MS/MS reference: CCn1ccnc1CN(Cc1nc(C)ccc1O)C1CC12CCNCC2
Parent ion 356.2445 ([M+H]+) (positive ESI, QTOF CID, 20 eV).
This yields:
**Dominant (>30%)** 235.1923 / 356.2452
**Intermediate (5-30%)** 109.0764 / 126.1030 / 247.1559
**Minor (<5%)** 110.0966 / 151.0875 / 218.1653
Collision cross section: 183.0
